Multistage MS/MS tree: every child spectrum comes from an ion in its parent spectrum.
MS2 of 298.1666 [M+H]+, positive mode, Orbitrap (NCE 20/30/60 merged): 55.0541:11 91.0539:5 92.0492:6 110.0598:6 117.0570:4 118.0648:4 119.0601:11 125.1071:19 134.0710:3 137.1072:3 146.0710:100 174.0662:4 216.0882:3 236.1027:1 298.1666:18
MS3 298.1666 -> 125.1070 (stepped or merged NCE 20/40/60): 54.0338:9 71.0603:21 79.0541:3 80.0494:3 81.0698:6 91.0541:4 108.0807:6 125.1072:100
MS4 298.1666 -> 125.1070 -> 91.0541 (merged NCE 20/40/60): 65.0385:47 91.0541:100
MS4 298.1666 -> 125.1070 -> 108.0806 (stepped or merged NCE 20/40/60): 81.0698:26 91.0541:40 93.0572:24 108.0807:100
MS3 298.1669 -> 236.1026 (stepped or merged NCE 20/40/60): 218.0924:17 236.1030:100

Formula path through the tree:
C16H20N5O+ -(C9H7N3O)-> C7H13N2+ -(H6N2)-> C7H7+
C16H20N5O+ -(C9H7N3O)-> C7H13N2+ -(H3N)-> C7H10N+
Formula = C16H19N5O
Smiles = Cc1cnc2c(cnn2Cc2nc(C3CCCCC3)no2)c1
